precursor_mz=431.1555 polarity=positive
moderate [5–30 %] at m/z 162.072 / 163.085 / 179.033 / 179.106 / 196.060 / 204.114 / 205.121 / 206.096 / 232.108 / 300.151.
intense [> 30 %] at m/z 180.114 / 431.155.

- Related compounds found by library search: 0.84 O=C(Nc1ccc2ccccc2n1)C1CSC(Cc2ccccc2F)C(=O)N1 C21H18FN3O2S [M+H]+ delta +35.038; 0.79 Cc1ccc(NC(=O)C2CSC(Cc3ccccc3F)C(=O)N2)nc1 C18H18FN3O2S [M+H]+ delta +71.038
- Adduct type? [M+H]+
- Possible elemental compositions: C21H23FN4O3S (+1.7 ppm), C24H19F5N2 (+3.2 ppm), C13H22F4N8O2S (-9.4 ppm); 213 CHNOPSFCl formulas within 10 ppm
- Neutral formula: C21H23FN4O3S
- Candidate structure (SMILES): O=C(Nc1ccc(N2CCOCC2)cn1)C1CSC(Cc2ccccc2F)C(=O)N1
- Which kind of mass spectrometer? Bruker timsTOF Pro 2
- Collision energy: 20/40/60 eV combined
- Collision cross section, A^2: 209.6
